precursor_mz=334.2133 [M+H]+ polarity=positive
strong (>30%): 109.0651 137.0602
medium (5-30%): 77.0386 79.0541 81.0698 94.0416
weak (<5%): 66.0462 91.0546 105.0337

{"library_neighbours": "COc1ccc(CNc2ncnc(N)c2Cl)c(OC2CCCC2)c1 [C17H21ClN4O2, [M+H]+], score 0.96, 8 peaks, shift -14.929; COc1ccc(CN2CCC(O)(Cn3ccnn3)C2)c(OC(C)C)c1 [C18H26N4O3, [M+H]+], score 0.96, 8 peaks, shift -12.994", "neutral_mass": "333.2052", "candidate_formulas": "C15H28FN3O4 (-1.1 ppm), C18H27N3O3 (+2.3 ppm), C16H32NO4P (-2.6 ppm), C13H28ClN7O (+4.9 ppm), C23H27NO (-9.7 ppm); 18 CHNOPSFCl formulas within 10 ppm", "formula": "C18H27N3O3", "fragments": "137.0602 C8H9O2+, 109.0651 C7H9O+, 79.0541 C6H7+", "rdbe": "7", "smiles": "COc1ccc(CN2CCC3C(C2)NC(=O)N3C)c(OC(C)C)c1", "instrument": "Bruker timsTOF Pro 2", "collision_energy": "60 eV", "ccs": "177.2"}
